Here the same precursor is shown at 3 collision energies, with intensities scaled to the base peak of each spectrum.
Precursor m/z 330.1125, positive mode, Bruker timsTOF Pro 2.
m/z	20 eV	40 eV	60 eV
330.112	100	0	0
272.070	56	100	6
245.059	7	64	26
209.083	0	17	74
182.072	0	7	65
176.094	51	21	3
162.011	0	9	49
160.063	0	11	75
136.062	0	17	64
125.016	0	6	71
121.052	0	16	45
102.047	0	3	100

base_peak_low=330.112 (C16H17ClN5O+); base_peak_high=102.047 (C8H6+)
Q: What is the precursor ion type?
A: [M+H]+
Q: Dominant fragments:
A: 272.070 C13H11ClN5+; 182.072 C10H13ClN+; 176.094 C8H10N5+; 162.011 C9H5ClN+; 160.063 C7H6N5+; 136.062 C5H6N5+; 125.016 C7H6Cl+; 121.052 C5H5N4+
Q: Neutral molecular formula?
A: C16H16ClN5O
Q: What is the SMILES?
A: C1OC(c2cccc(Cl)c2)CN(c2nccn3cnnc23)C1C
